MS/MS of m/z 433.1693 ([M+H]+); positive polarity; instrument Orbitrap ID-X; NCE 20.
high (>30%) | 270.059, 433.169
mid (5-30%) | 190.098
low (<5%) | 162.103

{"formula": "C24H24N4O2S", "precursor_ion": "C24H25N4O2S+", "rdbe": "15", "smiles": "O=C(c1ccccc1)N1CCc2sc(C(=O)N3CCN(c4ccccn4)CC3)cc2C1", "name": "1-{5-BENZOYL-4H,5H,6H,7H-THIENO[3,2-C]PYRIDINE-2-CARBONYL}-4-(PYRIDIN-2-YL)PIPERAZINE"}
